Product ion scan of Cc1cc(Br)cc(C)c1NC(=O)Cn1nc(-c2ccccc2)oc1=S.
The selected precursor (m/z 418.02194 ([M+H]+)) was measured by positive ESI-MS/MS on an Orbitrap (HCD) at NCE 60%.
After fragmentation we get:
77.03828[9]
95.04882[35]
103.04133[4]
103.05389[29]
105.03319[100]
105.04447[13]
131.07265[5]
133.08829[6]
145.03935[13]
147.05502[6]
150.03691[12]
151.04472[16]
160.07542[12]
164.05272[5]
193.08826[9]
197.99097[5]
